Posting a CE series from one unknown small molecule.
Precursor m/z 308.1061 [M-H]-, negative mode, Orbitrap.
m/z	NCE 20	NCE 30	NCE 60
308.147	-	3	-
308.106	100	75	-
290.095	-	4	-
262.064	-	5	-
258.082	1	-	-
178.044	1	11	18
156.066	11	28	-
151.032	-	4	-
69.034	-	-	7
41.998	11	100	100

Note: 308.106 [C16H19ClNO3-] is the top peak at low CE, replaced by 41.998 [CNO-] once the energy is high.
Formula: C16H20ClNO3
Smiles: C1(C(=O)NCC2(O)CCOCC2)(c2ccc(Cl)cc2)CC1
